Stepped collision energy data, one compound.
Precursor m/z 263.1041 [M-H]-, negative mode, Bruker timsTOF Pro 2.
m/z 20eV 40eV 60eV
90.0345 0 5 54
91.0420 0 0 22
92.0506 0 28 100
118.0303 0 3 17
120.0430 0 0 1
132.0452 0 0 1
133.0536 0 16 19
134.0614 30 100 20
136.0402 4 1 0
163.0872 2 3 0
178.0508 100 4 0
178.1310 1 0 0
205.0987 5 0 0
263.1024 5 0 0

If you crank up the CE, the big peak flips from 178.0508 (C9H8NO3-) to 92.0506 (C6H6N-).
{"fragments": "178.0508 C9H8NO3-; 134.0614 C8H8NO-; 133.0536 C8H7NO-; 118.0303 C7H4NO-; 92.0506 C6H6N-; 90.0345 C6H4N-", "formula": "C13H16N2O4", "smiles": "CCNC(=O)COC(=O)c1cccc(NC(C)=O)c1"}
